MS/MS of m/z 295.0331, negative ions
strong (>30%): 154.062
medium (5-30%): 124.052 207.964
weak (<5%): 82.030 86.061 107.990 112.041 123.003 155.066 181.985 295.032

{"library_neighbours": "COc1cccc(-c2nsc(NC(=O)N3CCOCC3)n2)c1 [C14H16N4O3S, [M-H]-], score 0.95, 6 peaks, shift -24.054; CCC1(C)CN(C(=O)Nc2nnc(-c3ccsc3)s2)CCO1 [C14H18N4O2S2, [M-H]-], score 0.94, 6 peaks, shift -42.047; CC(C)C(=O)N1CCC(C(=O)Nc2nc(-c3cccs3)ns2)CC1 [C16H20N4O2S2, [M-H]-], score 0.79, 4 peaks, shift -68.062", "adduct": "[M-H]-", "formula": "C11H12N4O2S2", "neutral_losses": "C4H9NO (morpholine) to 207.964", "smiles": "O=C(Nc1nnc(-c2ccsc2)s1)N1CCOCC1", "name": "N-[5-(thiophen-3-yl)-1,3,4-thiadiazol-2-yl]morpholine-4-carboxamide", "instrument": "Bruker timsTOF Pro 2", "collision_energy": "40 eV", "ccs": "169.3"}
